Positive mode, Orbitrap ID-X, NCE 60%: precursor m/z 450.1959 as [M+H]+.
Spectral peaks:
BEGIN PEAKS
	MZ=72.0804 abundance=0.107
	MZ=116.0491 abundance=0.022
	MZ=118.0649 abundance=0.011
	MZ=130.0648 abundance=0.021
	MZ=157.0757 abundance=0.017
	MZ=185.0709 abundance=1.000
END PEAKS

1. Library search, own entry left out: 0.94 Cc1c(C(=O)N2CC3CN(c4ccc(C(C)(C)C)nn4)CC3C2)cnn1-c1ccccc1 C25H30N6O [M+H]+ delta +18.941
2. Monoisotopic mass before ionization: 449.1885
3. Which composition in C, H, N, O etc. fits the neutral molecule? C24H27N5O2S
4. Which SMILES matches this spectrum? COc1ccc(C)c2sc(N(CCN(C)C)C(=O)c3cnn(-c4ccccc4)c3C)nc12
